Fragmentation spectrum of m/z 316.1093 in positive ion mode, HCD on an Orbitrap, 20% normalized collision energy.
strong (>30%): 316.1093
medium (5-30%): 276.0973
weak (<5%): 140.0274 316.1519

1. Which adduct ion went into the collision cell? [M+H]+
2. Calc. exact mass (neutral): 315.1017
3. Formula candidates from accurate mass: C8H16ClF2N7O2 (-0.6 ppm), C14H16F3N3S (+1.0 ppm), C13H18ClF4NO (+2.3 ppm), C13H15F2N3O4 (-3.3 ppm), C10H15FN7O2P (+3.6 ppm); 26 CHNOPSFCl formulas within 5 ppm
4. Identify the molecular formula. C14H16F3N3S
5. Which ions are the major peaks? 276.0973 C14H15FN3S+; 140.0274 C5H6N3S+
6. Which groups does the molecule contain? nitrile; piperidine; trifluoromethyl
7. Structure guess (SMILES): Cc1nsc(N2CCC(C(F)(F)F)C3(CCC3)C2)c1C#N
